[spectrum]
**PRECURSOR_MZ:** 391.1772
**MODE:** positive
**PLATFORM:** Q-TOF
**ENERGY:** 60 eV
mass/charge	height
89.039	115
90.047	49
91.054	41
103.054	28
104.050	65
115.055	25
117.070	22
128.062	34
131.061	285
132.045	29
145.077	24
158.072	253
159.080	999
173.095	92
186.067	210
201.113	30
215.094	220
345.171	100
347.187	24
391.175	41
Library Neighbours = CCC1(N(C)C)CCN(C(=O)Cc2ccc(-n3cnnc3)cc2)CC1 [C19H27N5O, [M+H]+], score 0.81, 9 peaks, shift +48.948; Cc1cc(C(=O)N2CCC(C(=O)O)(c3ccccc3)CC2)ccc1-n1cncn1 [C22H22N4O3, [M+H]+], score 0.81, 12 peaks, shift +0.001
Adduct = [M+H]+
Neutral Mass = 390.1692
Candidate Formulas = C22H22N4O3 (+1.9 ppm), C20H27N2O4P (-2.4 ppm), C15H30F3N2O2PS (-4.7 ppm); 111 CHNOPSFCl formulas within 10 ppm
Formula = C22H22N4O3
Smiles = Cc1cc(-n2cncn2)ccc1C(=O)N1CCC(C(=O)O)(c2ccccc2)CC1
